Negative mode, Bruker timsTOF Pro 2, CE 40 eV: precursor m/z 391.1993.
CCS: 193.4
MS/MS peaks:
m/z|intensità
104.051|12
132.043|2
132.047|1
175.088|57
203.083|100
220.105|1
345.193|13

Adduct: [M+HCOO]-
Formula: C18H26N4O3
Smiles: CCNC(=O)c1cccc(CNC(=O)N2CCN3CCOCC3C2)c1
